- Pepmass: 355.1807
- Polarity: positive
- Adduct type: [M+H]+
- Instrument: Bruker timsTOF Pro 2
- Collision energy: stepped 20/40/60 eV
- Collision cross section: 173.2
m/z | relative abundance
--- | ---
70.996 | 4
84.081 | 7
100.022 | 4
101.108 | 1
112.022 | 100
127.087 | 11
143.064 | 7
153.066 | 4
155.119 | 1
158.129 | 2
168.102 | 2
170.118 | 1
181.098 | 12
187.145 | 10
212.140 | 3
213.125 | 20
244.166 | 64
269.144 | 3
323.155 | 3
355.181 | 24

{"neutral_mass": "354.1726", "precursor_ion": "C16H27N4O3S+", "fragments": "244.166 C11H22N3O3+, 213.125 C10H17N2O3+, 112.022 C5H6NS+", "diagnostic_ions": "84.081 = tetrahydropyridinium (piperidine type)", "formula": "C16H26N4O3S", "groups": "amide, methoxy, urea, piperidine, thiazole", "smiles": "COCCC(=O)N1CCC(NC(=O)N(C)Cc2cnc(C)s2)CC1"}
